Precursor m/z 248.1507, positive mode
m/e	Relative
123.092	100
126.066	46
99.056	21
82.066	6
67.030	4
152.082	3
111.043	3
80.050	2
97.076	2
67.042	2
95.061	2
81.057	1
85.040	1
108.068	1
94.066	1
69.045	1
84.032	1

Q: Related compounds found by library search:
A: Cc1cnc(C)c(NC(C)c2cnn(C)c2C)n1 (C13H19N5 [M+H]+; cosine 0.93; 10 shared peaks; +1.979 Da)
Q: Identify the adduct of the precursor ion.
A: [M+H]+
Q: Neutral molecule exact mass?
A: 247.1433
Q: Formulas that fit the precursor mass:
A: C12H17N5O (+0.5 ppm), C9H18FN5O2 (-4.2 ppm), C7H17F4N5 (+5.7 ppm), C11H21NO5 (+5.9 ppm), C11H22ClN3O (-6.9 ppm); 7 CHNOPSFCl formulas within 10 ppm
Q: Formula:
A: C12H17N5O
Q: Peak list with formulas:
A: 152.082 C7H10N3O+; 126.066 C5H8N3O+; 123.092 C7H11N2+; 67.030 C3H3N2+
Q: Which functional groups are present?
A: methoxy, pyrazole, pyrimidine
Q: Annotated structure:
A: c1c(C(C)Nc2cc(OC)ncn2)c(C)nn1C
Q: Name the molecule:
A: N-[1-(1,3-dimethyl-1H-pyrazol-4-yl)ethyl]-6-methoxypyrimidin-4-amine
Q: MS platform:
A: Bruker timsTOF Pro 2
Q: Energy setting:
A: 40 eV
Q: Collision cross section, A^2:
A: 156.4
